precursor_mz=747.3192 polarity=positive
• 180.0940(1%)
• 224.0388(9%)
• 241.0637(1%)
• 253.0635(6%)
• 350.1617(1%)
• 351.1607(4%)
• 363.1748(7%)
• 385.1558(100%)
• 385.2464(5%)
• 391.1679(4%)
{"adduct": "[2M+Na]+", "neutral_mass": "362.1664", "formula": "C19H26N2O3S", "smiles": "O=C1CCCN1c1ccc(S(=O)(=O)N2CCCC3CCCCC32)cc1", "instrument": "Bruker timsTOF Pro 2", "collision_energy": "60 eV", "ccs": "271.6"}
